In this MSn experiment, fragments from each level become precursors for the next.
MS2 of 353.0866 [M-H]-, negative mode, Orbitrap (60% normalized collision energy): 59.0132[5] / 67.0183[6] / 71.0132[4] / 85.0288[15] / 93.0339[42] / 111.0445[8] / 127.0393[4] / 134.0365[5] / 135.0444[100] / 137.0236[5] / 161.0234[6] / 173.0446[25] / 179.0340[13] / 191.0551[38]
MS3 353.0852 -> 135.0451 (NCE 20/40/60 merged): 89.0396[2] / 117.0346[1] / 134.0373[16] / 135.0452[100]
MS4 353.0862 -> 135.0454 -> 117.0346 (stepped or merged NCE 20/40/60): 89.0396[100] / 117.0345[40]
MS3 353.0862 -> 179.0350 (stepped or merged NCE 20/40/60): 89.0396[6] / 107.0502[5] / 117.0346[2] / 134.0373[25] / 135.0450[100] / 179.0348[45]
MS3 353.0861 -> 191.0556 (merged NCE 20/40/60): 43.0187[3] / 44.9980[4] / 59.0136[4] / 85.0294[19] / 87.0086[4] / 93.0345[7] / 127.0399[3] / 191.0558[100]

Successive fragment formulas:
C16H17O9- -(C8H10O7)-> C8H7O2- -(H2O)-> C8H5O-
C16H17O9- -(C7H10O5)-> C9H7O4-
C16H17O9- -(C9H6O3)-> C7H11O6-
Proposed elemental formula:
C16H18O9
Class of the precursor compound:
Alcohols and polyols
Biosynthetic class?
Shikimates and Phenylpropanoids > Phenylpropanoids (C6-C3)
Translate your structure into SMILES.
O=C(C=Cc1ccc(O)c(O)c1)OC1C(O)CC(O)(C(=O)O)CC1O
Name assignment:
Cryptochlorogenic acid
Reported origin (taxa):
Prunus domestica, Morus alba, Cynara cardunculus, among others
